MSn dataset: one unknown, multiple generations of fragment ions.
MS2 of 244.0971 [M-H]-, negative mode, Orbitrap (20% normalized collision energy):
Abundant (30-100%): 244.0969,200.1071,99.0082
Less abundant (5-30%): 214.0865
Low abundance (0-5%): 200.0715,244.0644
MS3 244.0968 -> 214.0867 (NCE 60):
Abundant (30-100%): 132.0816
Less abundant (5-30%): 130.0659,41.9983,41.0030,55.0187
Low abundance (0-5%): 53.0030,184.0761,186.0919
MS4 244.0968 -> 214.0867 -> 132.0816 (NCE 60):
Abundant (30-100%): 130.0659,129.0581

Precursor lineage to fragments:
C14H14NO3- -(CH2O)-> C13H12NO2- -(C4H2O2)-> C9H10N-
{"formula": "C14H15NO3", "smiles": "O=C(O)C1CC(=O)N(c2ccc3c(c2)CCC3)C1"}
